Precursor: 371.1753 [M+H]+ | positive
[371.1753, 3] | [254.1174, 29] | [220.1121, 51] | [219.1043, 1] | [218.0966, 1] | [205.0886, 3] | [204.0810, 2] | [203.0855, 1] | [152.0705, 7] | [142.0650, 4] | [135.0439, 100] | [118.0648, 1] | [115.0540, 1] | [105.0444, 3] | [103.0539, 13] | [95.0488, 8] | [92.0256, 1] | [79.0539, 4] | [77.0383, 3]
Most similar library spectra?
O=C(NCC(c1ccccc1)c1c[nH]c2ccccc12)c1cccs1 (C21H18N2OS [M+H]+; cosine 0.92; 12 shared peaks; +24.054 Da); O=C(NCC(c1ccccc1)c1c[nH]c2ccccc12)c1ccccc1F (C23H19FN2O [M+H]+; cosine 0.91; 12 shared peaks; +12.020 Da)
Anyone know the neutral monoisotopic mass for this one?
370.1681
Molecular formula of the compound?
C24H22N2O2
Top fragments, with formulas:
254.1174 C16H16NO2+; 220.1121 C16H14N+; 135.0439 C8H7O2+
Rings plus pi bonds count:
15
Structure, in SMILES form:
COc1ccccc1C(=O)NCC(c1ccccc1)c1c[nH]c2ccccc12
Instrument:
Orbitrap ID-X
Which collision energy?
merged NCE 20/30/60
